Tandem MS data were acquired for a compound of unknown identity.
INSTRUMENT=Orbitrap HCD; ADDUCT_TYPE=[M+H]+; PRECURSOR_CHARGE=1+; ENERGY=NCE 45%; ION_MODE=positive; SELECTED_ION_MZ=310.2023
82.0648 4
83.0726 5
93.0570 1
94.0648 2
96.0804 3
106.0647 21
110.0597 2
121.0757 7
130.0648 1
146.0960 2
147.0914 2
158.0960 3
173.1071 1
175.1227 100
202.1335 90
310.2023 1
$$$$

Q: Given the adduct [M+H]+, what is the neutral mass? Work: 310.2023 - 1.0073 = 309.1950 Da.
7 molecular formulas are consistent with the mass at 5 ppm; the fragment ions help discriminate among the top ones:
C18H23N5 -1.0 ppm, 99%
C10H27N7O2S +1.1 ppm, 5%
C17H27NO4 +3.3 ppm, 17%
C15H24FN5O -4.7 ppm, 100%
Fragment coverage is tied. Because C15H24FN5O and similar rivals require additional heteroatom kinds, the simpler C18H23N5 is chosen (-1.0 ppm; RDBE 10).
Main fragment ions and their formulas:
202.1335 C12H16N3+, loss of C6H8N2
175.1227 C11H15N2+, loss of C7H9N3
158.0960 C11H12N+, loss of C7H12N4
121.0757 C7H9N2+, loss of C11H15N3
106.0647 C7H8N+, loss of C11H16N4
83.0726 C5H9N+, loss of C13H15N4
82.0648 C5H8N+, loss of C13H16N4
We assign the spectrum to N-{5H,6H,7H-CYCLOPENTA[D]PYRIMIDIN-4-YL}-1-[(PYRIDIN-2-YL)METHYL]PIPERIDIN-3-AMINE, formula C18H23N5, SMILES c1ccc(CN2CCCC(Nc3ncnc4c3CCC4)C2)nc1.
